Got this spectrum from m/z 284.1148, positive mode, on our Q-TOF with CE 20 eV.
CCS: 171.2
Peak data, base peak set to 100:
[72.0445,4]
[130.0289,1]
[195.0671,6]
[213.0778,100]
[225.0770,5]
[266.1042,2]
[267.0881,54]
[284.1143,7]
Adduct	[M+H]+
Neutral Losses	H3N (ammonia) to 267.0881
Formula	C14H13N5O2
Smiles	N#Cc1ccc(C(=O)Nc2ccn(CCC(N)=O)n2)cc1
